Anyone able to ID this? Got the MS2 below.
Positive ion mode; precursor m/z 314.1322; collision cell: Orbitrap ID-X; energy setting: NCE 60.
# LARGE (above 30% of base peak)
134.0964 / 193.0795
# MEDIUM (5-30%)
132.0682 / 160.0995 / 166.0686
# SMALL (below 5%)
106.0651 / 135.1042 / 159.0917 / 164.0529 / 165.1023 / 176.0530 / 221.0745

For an [M+H]+ ion, the uncharged species has mass 314.1322 - 1.0073 = 313.1249 Da.
Mass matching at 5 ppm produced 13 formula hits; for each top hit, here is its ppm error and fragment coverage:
C17H19N3OS +0.1 ppm, 100%
C16H21ClFNO2 +1.4 ppm, 82%
C14H20FN3O2S -3.5 ppm, 100%
Rather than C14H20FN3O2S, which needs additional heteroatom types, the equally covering C17H19N3OS is selected (+0.1 ppm, RDBE 10).
Annotated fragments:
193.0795 C10H13N2S+, loss of C7H7NO
132.0682 C8H8N2+, loss of C9H12NOS
106.0651 C7H8N+, loss of C10H12N2OS
Cleavage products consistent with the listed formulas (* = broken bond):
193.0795 *CSc1nc(C)c2c(n1)CCCC2
132.0682 *c1nc(*)c2c(n1)CCCC2
All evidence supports C17H19N3OS with the connectivity c1(C)nc(SCC(=O)Nc2ccccc2)nc2c1CCCC2.
